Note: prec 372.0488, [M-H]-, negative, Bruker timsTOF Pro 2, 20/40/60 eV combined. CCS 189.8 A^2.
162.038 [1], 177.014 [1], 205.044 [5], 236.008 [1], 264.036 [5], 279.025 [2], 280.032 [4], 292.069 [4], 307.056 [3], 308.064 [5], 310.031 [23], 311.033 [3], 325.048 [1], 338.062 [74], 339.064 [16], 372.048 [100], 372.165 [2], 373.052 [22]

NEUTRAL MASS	373.0555
CANDIDATE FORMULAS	C11H21Cl2N5OS2 (-1.0 ppm), C17H15N3O3S2 (+1.6 ppm), C10H13F2N3O10 (-2.2 ppm), C16H12ClN5O4 (-4.6 ppm); 152 CHNOPSFCl formulas within 10 ppm
FORMULA	C17H15N3O3S2
SMILES	O=c1[nH]c(SCc2cccc([N+](=O)[O-])c2)nc2sc3c(c12)CCCC3
